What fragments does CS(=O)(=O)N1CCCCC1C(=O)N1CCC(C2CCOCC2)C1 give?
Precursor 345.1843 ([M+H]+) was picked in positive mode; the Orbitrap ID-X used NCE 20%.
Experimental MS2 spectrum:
large: [162.0584 [C6H12NO2S+] 345.1842 [C16H29N2O4S+]]
medium: [156.1383 [C9H18NO+] 262.1109]
small: [267.2069 [C15H27N2O2+]]
